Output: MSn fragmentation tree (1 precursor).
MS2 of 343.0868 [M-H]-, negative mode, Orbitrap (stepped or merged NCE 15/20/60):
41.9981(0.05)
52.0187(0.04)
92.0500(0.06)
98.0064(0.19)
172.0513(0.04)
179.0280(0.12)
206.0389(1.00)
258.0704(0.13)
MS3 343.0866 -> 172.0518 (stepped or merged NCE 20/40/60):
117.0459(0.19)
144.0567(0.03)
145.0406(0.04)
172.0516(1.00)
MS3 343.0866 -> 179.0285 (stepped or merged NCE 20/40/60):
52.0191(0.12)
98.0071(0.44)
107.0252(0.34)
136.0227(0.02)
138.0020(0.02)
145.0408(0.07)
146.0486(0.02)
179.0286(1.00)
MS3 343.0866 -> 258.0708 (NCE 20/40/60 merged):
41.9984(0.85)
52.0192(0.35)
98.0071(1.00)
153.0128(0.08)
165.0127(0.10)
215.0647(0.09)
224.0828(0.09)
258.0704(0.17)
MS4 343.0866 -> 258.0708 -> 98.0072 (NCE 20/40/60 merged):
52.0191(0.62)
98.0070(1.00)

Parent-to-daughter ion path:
C16H15N4O3S- -(C7H9NO2S)-> C9H6N3O-
C16H15N4O3S- -(C8H8N2O2)-> C8H7N2OS-
C16H15N4O3S- -(C3H3NO2)-> C13H12N3OS- -(C9H8N2O)-> C4H4NS-
State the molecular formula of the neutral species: C16H16N4O3S. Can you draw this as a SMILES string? Cc1csc(CNC(=O)C2CC(C(=O)O)=NN2c2ccccc2)n1.
